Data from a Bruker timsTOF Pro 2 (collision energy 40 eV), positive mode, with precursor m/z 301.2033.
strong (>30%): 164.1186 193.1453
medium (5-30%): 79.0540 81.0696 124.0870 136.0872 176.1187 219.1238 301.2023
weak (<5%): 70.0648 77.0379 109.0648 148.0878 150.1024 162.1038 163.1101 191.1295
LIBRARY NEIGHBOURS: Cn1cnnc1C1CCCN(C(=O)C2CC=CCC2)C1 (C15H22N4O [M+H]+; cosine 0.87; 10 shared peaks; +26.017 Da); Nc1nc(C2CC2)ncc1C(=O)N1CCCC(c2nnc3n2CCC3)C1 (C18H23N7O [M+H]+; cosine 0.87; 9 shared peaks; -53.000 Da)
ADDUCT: [M+H]+
NEUTRAL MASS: 300.1950
FORMULA: C17H24N4O
FRAGMENTS: 193.1453 C10H17N4+; 176.1187 C10H14N3+; 164.1186 C9H14N3+
SMILES: n1nc(C2CCCN(C(=O)C3CC3C3CC3)C2)n2c1CCC2
